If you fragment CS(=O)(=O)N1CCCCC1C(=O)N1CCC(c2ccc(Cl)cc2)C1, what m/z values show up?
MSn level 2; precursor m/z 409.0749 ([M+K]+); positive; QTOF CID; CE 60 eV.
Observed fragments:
M/Z  INTENSITY %  ion
83.0741  9  C5H9N+
84.0812  67  C5H10N+
125.0188  6
129.0730  4
130.0809  8
162.0548  24
162.0589  100  C6H12NO2S+
165.0439  14
210.0662  7  C12H13KN+
212.0688  5
